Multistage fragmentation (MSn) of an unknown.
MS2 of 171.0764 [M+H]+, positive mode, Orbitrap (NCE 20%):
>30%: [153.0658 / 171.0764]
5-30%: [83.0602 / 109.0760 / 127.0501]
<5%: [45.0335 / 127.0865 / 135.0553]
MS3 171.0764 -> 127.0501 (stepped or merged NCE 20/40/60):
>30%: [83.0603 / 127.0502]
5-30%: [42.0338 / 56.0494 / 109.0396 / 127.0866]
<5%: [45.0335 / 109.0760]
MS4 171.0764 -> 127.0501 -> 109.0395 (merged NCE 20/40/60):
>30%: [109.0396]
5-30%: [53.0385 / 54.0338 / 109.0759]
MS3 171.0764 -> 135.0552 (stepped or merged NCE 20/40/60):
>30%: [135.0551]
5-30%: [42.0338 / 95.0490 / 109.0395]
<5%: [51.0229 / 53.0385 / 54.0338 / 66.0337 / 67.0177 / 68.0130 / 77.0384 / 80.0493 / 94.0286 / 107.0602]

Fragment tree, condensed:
C7H11N2O3+ -(C2H4O)-> C5H7N2O2+ -(H2O)-> C5H5N2O+
C7H11N2O3+ -(H4O2)-> C7H7N2O+
FORMULA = C7H10N2O3
SMILES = Cc1c(C(=O)O)cnn1CCO
